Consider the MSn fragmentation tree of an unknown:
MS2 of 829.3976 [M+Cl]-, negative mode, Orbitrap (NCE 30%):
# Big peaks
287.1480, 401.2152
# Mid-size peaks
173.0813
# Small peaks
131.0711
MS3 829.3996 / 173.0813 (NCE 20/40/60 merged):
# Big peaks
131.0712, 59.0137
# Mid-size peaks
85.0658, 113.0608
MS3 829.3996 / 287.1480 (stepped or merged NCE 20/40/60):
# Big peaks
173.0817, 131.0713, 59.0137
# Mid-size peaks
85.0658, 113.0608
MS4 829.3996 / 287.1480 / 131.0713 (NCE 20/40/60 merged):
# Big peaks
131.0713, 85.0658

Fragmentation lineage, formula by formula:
C38H66ClO17-, minus C30H53ClO13 gives C8H13O4-
C38H66ClO17-, minus C24H43ClO11 gives C14H23O6-, minus C8H12O3 gives C6H11O3-
Molecular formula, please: C38H66O17
Output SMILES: CCC(C)C(OC(C)=O)C(=O)OC(C(=O)OC(C(=O)OC(C(=O)OC(C(=O)OCC(O)C(O)C(O)C(O)CO)C(C)CC)C(C)CC)C(C)CC)C(C)CC
